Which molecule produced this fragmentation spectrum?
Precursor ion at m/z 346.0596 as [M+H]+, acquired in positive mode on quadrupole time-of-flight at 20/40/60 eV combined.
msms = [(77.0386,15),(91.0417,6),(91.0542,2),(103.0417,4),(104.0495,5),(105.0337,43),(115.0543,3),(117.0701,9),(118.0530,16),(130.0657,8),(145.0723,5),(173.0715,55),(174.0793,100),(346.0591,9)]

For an [M+H]+ ion, the uncharged species has mass 346.0596 - 1.0073 = 345.0523 Da.
Taking C16H12ClN3O4 from the 106 candidates at 10 ppm (+2.0 ppm error, RDBE 12).
Fragment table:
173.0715 C10H9N2O+, loss of C6H4ClNO3
118.0530 C7H6N2+, loss of C9H7ClNO4
77.0386 C6H5+, loss of C10H8ClN3O4; phenyl
Annotation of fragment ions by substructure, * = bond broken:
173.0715 *C(C)c1nnc(-c2ccccc2)o1
77.0386 *c1ccccc1
Correct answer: CC(Oc1ccc([N+](=O)[O-])cc1Cl)c1nnc(-c2ccccc2)o1 with formula C16H12ClN3O4
